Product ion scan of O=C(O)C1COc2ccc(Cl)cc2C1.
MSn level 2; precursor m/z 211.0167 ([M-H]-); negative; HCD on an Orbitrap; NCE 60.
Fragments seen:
41.0028	4	C2HO-
65.0027	4	C4HO-
81.0341	30
130.0421	5	C9H6O-
131.0498	11	C9H7O-
167.0266	100	C9H8ClO-
